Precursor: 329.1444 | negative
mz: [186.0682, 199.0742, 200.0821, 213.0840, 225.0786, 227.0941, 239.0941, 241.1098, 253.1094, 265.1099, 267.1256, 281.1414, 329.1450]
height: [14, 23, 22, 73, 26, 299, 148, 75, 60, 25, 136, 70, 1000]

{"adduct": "[M-H]-", "neutral_mass": "330.1514", "candidate_formulas": "C17H22N4OS (+0.7 ppm), C13H22N4O6 (-6.8 ppm), C14H26N4OS2 (-9.5 ppm); 45 CHNOPSFCl formulas within 10 ppm", "formula": "C17H22N4OS", "rdbe": "9", "smiles": "n1c(-c2ccc(N3CCC(CSC)C3)nc2)[nH]c(=O)c(C)c1C", "instrument": "Bruker timsTOF Pro 2", "collision_energy": "20/40/60 eV combined", "ccs": "194.3"}
